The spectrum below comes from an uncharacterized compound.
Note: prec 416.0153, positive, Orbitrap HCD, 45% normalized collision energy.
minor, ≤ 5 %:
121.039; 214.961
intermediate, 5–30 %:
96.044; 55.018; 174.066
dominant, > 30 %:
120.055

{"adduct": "[M+H]+", "neutral_mass": "415.0080", "precursor_ion": "C17H12BrFN5O2+", "fragments": "174.066 C9H8N3O+; 120.055 C6H6N3+", "formula": "C17H11BrFN5O2", "rdbe": "14", "smiles": "Fc1ccc(Br)cc1-c1noc(CCc2nc(-c3ccccn3)no2)n1"}
